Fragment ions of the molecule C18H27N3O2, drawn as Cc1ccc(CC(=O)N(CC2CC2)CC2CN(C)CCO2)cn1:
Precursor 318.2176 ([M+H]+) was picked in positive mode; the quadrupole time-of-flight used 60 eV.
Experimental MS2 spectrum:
tall, > 30 %: 134.061 [C8H8NO+],106.066 [C7H8N+],77.039 [C6H5+]
medium, 5–30 %: 79.054 [C6H7+],114.091 [C6H12NO+],72.080 [C4H10N+],88.076 [C4H10NO+],70.065 [C4H8N+],112.076 [C6H10NO+],100.076 [C5H10NO+]
short, ≤ 5 %: 131.118 [C6H15N2O+],120.079,96.082 [C6H10N+],160.112,92.050 [C6H6N+],102.092 [C5H12NO+]
CCS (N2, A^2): 173.8
